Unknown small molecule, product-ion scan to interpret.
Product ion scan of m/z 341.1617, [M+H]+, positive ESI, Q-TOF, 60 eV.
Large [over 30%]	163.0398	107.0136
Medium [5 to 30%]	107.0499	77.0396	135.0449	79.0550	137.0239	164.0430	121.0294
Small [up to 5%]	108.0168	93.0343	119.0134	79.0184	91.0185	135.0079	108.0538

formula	C18H20N4O3
smiles	O=C(c1cccc2c1OCCO2)N1CCCN(c2cccnn2)CC1
